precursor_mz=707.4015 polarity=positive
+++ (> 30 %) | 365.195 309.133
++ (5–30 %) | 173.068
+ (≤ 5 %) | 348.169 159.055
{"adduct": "[2M+Na]+", "neutral_mass": "342.2056", "formula": "C19H26N4O2", "fragments": "365.195 C19H26N4NaO2+; 309.133 C15H18N4NaO2+; 173.068 C8H10N2NaO+", "smiles": "Cc1cccc(NC(=O)c2cc(C(C)C)n(C(C)(C)C)n2)c1C(N)=O", "instrument": "Bruker timsTOF Pro 2", "collision_energy": "60 eV", "ccs": "279.9"}
